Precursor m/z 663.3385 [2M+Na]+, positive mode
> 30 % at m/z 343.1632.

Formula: C17H24N2O4
Precursor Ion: C34H48N4NaO8+
Fragments: 343.1632 C17H24N2NaO4+
Instrument: Bruker timsTOF Pro 2
Collision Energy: 20 eV
Ccs: 246.7
